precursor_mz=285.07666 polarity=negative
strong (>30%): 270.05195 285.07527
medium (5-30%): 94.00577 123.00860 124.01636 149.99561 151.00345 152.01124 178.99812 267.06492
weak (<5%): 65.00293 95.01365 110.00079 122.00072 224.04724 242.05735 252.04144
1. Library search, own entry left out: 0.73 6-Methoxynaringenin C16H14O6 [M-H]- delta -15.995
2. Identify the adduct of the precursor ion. [M-H]-
3. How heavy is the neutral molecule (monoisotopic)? 286.0841
4. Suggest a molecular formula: C16H14O5
5. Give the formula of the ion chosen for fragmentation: C16H13O5-
6. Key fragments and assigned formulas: 270.05195 C15H10O5-; 178.99812 C8H3O5-; 149.99561 C7H2O4-; 123.00860 C6H3O3-; 94.00577 C5H2O2-
7. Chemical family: Flavonoids / O-methylated flavonoids
8. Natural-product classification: Shikimates and Phenylpropanoids; Flavonoids
9. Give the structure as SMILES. COc1cc2c(cc1O)OC(c1ccccc1)C(O)C2=O
10. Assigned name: 7-Hydroxy-6-methoxydihydroflavonol
11. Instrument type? Orbitrap ID-X
12. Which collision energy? merged NCE 20/30/45/60
